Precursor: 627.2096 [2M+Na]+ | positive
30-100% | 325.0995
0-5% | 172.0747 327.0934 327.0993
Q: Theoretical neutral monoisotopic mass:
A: 302.1089
Q: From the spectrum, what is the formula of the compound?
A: C16H18N2O2S
Q: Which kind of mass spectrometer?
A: Bruker timsTOF Pro 2
Q: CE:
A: stepped 20/40/60 eV
Q: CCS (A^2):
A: 246.8
